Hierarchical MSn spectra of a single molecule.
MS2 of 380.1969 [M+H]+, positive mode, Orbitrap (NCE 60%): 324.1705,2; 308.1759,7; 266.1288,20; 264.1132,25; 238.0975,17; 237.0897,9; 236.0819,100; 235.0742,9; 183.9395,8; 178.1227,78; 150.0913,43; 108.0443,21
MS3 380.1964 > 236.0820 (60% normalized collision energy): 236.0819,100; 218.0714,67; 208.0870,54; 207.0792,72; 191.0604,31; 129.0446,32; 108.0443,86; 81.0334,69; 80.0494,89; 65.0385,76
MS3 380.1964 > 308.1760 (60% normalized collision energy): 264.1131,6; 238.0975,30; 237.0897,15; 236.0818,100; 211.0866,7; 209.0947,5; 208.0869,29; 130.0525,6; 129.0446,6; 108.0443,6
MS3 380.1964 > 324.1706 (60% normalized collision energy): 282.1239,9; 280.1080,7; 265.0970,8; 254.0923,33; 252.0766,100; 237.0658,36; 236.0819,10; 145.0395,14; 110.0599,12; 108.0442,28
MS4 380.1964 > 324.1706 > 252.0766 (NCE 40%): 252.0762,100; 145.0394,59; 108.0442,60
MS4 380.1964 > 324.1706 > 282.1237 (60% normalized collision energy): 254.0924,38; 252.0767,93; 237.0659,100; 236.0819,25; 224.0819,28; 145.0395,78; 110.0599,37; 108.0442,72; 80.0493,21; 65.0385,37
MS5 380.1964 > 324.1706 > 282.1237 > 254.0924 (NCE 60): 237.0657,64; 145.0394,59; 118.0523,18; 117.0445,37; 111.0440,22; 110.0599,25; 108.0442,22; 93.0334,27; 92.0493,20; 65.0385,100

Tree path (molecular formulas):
C22H26N3O3+ -(C3H4O2)-> C19H22N3O+
C22H26N3O3+ -(C3H4O)-> C19H22N3O2+ -(C3H6)-> C16H16N3O2+ -(C2H4)-> C14H12N3O2+
- Assigned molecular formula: C22H25N3O3
- Deduced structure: C(C)Oc1ccc(N(CCC)c2nc(C(=O)OCC)nc3ccccc23)cc1
- Identify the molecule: ethyl 4-[(4-ethoxyphenyl)(propyl)amino]quinazoline-2-carboxylate
